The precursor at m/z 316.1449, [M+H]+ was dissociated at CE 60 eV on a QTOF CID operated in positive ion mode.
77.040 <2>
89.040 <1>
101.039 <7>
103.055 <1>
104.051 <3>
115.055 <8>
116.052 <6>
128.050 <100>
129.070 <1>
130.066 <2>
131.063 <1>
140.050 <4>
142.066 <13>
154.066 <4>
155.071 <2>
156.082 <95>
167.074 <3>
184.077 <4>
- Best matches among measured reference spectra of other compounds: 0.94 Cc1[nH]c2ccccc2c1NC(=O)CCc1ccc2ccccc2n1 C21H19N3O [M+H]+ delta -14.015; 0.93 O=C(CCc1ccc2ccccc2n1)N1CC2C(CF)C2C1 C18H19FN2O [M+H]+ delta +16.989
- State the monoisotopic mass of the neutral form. 315.1372
- Which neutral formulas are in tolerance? C20H17N3O (+1.5 ppm), C11H24Cl2FN5 (-5.3 ppm), C9H19F2N5O5 (+7.0 ppm); 35 CHNOPSFCl formulas within 10 ppm
- what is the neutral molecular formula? C20H17N3O
- Exercise: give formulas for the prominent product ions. 184.077 C12H10NO+, 156.082 C11H10N+, 154.066 C11H8N+, 142.066 C10H8N+, 140.050 C10H6N+, 128.050 C9H6N+, 116.052 C8H6N+, 101.039 C8H5+
- What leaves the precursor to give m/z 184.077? C8H8N2
- Does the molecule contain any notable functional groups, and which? amide; benzene ring; pyridine; indole
- Structural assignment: O=C(CCc1ccc2ccccc2n1)Nc1cccc2cc[nH]c12
